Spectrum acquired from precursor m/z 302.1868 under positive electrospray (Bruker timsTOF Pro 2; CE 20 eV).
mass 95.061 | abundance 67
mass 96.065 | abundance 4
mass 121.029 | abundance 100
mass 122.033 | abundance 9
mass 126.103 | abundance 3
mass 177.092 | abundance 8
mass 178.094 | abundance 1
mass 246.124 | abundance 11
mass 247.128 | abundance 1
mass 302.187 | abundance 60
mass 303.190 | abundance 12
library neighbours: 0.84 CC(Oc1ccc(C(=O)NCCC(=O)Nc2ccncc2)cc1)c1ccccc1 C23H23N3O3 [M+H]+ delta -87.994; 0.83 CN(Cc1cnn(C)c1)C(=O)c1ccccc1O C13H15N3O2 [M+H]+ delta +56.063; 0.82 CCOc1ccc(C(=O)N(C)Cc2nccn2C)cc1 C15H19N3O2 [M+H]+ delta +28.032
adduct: [M+H]+
formula: C17H23N3O2
fragments: 246.124 C13H16N3O2+; 177.092 C11H13O2+; 126.103 C6H12N3+; 121.029 C7H5O2+; 95.061 C5H7N2+
rdbe: 8
smiles: c1cc(OC(C)(C)C)ccc1C(=O)N(C)Cc1nccn1C
